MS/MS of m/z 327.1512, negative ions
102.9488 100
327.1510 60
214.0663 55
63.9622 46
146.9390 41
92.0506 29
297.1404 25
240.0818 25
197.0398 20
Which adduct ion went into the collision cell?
[M-H]-
Predicted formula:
C14H24N4O3S
What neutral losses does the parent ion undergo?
CH2O (formaldehyde) to 297.1404
Which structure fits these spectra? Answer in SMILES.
CC(C)NS(=O)(=O)c1cnccc1N1CCN(CCO)CC1
Which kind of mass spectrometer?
Orbitrap ID-X
Collision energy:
45% (normalized)
